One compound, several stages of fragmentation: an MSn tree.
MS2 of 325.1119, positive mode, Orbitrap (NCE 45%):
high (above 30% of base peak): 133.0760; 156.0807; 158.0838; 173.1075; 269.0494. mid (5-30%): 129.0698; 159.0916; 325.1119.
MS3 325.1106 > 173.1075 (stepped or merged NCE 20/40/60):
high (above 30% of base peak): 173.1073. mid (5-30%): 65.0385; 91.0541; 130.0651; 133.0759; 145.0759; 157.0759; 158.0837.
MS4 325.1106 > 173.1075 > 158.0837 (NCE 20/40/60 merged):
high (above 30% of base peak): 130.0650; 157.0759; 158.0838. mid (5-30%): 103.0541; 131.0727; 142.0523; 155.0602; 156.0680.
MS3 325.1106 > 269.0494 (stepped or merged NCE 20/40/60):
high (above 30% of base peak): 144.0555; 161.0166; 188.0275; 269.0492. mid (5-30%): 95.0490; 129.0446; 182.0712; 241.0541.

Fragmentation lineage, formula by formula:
C17H17N4OS+ -(C4H8)-> C13H9N4OS+
{"adduct": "[M+H]+", "formula": "C17H16N4OS", "smiles": "CC(C)(C)c1ccc(-c2nn3c(-c4ccco4)nnc3s2)cc1"}
